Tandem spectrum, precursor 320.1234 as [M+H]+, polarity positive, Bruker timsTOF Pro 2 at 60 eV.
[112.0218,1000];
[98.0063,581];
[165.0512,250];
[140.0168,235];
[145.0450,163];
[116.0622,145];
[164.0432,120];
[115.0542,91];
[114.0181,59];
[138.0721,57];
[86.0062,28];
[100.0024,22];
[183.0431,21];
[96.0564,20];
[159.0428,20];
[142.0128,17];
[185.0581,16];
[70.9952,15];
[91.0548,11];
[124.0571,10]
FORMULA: C16H18FN3OS
FRAGMENTS: 145.0450 C10H6F+; 140.0168 C6H6NOS+; 138.0721 C8H9FN+; 115.0542 C9H7+; 112.0218 C5H6NS+; 98.0063 C4H4NS+
RDBE: 9
NAME: 1-[4-(2-fluorophenyl)piperazin-1-yl]-3-(1,3-thiazol-2-yl)propan-1-one
SMILES: O=C(CCc1nccs1)N1CCN(c2ccccc2F)CC1
